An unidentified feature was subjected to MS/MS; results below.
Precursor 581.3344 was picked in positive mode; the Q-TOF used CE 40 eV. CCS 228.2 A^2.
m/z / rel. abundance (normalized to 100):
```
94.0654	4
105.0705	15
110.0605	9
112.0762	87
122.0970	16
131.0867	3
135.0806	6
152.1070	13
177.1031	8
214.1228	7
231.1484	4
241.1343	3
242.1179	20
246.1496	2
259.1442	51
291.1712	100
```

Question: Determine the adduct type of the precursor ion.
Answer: [2M+H]+
Question: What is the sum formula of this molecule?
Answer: C16H22N2O3
Question: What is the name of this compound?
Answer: rac-(3aR,5R,6aR)-N-{[3-(methoxymethyl)phenyl]methyl}-hexahydro-2H-furo[3,2-b]pyrrole-5-carboxamide
Question: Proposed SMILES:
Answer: COCc1cccc(CNC(=O)C2CC3OCCC3N2)c1
